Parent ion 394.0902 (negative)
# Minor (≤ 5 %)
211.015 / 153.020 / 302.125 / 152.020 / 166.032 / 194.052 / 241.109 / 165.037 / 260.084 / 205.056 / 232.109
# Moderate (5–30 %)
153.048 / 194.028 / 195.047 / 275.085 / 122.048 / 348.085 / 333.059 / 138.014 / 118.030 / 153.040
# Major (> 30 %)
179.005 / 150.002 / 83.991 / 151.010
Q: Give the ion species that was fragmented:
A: [M+HCOO]-
Q: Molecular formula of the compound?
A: C16H19N3O2S2
Q: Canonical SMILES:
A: C(NC(=O)NC(c1nccs1)C1CC1)c1ccc(S(C)=O)cc1
Q: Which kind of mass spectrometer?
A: Bruker timsTOF Pro 2
Q: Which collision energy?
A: 40 eV
Q: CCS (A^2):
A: 196.0
